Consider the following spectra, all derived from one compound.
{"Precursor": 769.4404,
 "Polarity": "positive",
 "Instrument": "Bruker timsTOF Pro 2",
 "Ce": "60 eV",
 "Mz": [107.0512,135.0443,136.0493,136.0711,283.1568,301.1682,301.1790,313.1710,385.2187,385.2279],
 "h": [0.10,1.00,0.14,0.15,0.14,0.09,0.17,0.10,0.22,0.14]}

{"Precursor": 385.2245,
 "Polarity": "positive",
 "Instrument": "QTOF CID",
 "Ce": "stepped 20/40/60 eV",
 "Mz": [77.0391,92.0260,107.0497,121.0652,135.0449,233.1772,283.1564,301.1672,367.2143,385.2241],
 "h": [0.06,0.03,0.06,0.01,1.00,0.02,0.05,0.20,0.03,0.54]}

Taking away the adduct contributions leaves 384.2166 from 769.4404 as [2M+H]+, 384.2172 from 385.2245 as [M+H]+.
1. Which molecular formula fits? C21H28N4O3
2. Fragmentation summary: from the [M+H]+ precursor, 301.1672 C16H21N4O2+; 283.1564 C16H19N4O+; 135.0449 C8H7O2+; 107.0497 C7H7O+; 77.0391 C6H5+
3. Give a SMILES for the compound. COc1ccc(C(=O)Nc2c[nH]nc2C2CCCN(C(=O)CC(C)C)C2)cc1
